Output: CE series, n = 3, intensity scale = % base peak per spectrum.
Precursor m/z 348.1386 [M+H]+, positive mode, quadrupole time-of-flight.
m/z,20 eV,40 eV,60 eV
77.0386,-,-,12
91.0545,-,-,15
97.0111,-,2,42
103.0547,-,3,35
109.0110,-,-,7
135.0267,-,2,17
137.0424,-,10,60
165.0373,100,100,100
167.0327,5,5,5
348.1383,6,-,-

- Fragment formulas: 165.0373 C9H9OS+, 137.0424 C8H9S+, 135.0267 C8H7S+, 97.0111 C5H5S+
- Molecular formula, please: C17H21N3O3S
- Deduced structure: COC1CC(c2nc(C)no2)N(C(=O)c2csc3c2CCCC3)C1
